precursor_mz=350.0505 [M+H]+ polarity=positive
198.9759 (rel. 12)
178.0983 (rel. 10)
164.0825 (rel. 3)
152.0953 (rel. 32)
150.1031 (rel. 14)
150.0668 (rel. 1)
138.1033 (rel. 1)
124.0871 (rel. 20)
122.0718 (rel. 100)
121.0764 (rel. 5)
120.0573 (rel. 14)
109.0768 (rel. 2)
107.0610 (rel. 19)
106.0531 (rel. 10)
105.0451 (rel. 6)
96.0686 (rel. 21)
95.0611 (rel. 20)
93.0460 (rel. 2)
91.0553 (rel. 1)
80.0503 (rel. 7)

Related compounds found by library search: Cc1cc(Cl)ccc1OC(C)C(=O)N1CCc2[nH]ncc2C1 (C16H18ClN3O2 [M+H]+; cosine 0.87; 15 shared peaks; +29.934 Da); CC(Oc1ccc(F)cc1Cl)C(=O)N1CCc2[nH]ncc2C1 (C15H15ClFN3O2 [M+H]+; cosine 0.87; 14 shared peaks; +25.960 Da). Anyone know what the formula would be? C15H16BrN3O2. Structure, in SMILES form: CC(Oc1cccc(Br)c1)C(=O)N1CCc2[nH]ncc2C1. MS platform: Bruker timsTOF Pro 2. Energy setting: 40 eV. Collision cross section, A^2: 165.2.
